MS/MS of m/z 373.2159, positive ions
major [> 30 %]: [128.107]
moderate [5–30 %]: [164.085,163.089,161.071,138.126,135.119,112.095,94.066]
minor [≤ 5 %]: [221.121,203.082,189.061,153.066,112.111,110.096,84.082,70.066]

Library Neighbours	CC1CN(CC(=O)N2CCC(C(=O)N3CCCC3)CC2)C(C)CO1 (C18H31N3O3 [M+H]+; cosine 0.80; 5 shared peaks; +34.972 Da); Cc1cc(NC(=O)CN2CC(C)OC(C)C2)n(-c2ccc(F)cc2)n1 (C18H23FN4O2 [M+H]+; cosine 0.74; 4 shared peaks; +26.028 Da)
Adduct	[M+H]+
Candidate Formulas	C18H32N2O4S (+0.9 ppm), C17H30FN4O2P (-1.1 ppm), C19H33O5P (+5.5 ppm), C18H33ClN4S (-7.6 ppm), C21H28N2O4 (+10.0 ppm); 55 CHNOPSFCl formulas within 10 ppm
Formula	C18H32N2O4S
Fragments	138.126 C9H16N+; 128.107 C7H14NO+; 112.111 C7H14N+; 94.066 C6H8N+; 84.082 C5H10N+
Smiles	CC1CN(CC(=O)N(C2CCCCC2)C2CCS(=O)(=O)C2)CC(C)O1
Instrument	Bruker timsTOF Pro 2
Collision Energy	40 eV
Ccs	196.1
